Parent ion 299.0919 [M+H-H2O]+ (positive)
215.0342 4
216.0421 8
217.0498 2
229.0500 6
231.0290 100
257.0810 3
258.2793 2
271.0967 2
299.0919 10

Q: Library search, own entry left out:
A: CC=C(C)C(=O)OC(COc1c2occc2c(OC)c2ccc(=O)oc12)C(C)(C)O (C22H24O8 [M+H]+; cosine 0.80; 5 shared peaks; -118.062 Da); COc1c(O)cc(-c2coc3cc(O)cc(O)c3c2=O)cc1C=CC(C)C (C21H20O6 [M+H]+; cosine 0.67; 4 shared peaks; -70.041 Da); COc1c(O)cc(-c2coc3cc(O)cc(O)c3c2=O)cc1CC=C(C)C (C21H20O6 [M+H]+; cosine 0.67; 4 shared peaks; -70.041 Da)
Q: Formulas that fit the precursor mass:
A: C8H18F2N6OS2 (+0.1 ppm), C17H16O6 (+1.6 ppm), C13H20F4S2 (+3.0 ppm), C12H17ClF4N2O (-4.3 ppm); 31 CHNOPSFCl formulas within 5 ppm
Q: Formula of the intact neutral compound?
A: C17H16O6
Q: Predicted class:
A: Furanocoumarins
Q: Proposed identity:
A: Apaensin
Q: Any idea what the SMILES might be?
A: C=C(C)C(O)COc1c2ccoc2c(OC)c2oc(=O)ccc12
Q: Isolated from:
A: Angelica dahurica
Q: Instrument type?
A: Orbitrap ID-X
Q: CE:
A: 20% (normalized)
